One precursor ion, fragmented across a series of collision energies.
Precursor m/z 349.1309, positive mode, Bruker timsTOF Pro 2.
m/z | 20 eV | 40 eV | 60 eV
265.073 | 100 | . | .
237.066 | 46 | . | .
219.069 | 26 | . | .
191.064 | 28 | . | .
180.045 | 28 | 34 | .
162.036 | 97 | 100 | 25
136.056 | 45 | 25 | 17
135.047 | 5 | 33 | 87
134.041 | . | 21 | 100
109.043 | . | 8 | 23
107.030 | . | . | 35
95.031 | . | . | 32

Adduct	[M+H]+
Formula	C16H17FN4O4
Smiles	O=C(O)CN(C(=O)c1cn(-c2ccc(F)cc2)nn1)C1CCOCC1
